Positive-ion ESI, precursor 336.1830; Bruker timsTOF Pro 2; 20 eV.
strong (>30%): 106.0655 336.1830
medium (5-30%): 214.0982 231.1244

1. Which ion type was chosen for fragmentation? [M+H]+
2. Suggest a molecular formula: C19H21N5O
3. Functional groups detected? urea; benzene ring; pyridine; pyrazole
4. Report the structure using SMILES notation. O=C(NCCc1ccncc1)NCCc1ccc(-n2cccn2)cc1
